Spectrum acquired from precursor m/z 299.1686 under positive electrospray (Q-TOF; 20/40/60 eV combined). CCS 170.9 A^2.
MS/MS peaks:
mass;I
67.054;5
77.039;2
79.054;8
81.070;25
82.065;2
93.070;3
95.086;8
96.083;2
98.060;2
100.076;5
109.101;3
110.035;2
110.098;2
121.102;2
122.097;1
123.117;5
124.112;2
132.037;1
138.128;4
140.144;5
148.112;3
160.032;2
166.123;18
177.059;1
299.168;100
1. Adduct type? [M+H]+
2. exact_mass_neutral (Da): 298.1605
3. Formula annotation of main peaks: 166.123 C10H16NO+; 95.086 C7H11+; 81.070 C6H9+; 79.054 C6H7+; 67.054 C5H7+
4. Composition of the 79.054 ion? C6H7+
5. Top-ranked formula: C14H20F2N4O
6. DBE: 6
7. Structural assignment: CC1CCN(C(=O)Nc2cnn(C(F)F)c2)CC12CCC2
8. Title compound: N-[1-(difluoromethyl)-1H-pyrazol-4-yl]-9-methyl-6-azaspiro[3.5]nonane-6-carboxamide
